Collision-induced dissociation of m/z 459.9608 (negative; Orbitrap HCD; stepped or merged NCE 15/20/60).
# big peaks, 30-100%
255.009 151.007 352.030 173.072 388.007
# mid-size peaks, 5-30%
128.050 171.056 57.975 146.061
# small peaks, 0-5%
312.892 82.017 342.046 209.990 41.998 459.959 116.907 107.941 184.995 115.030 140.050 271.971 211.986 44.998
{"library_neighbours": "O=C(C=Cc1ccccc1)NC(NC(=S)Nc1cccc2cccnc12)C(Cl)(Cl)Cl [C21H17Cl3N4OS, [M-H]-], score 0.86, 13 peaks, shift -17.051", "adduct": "[M-H]-", "formula": "C18H15Cl4N3OS", "fragments": "352.030 C18H11ClN3OS-; 255.009 C11H9Cl2N2O-; 173.072 C10H9N2O-", "diagnostic_ions": "41.998 = cyanate", "smiles": "O=C(C=Cc1ccccc1)NC(NC(=S)Nc1ccc(Cl)cc1)C(Cl)(Cl)Cl"}
